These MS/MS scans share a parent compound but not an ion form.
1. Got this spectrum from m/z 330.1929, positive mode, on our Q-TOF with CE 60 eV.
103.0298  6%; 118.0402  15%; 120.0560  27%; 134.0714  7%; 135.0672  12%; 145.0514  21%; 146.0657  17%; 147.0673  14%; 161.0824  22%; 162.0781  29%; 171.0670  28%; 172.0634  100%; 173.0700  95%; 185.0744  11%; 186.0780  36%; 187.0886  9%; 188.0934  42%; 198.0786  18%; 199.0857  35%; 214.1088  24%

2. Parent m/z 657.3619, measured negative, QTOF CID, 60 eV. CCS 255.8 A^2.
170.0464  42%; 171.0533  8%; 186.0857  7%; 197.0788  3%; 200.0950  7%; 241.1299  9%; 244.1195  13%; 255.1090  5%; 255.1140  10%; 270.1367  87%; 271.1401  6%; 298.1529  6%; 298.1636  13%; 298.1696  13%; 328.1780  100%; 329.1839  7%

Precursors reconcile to 329.1856 from 330.1929 as [M+H]+, 329.1846 from 657.3619 as [2M-H]-.
- Composition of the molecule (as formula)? C17H23N5O2
- Dominant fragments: from the [2M-H]- precursor, 328.1780 C17H22N5O2-; 298.1696 C16H20N5O-; 270.1367 C14H16N5O-; 244.1195 C12H14N5O-; 200.0950 C10H10N5-
- Suggested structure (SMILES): OCC1CC(Nc2nc3cccnc3nc2NC2CC(CO)C2)C1
- Name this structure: {3-[(3-{[3-(hydroxymethyl)cyclobutyl]amino}pyrido[2,3-b]pyrazin-2-yl)amino]cyclobutyl}methanol
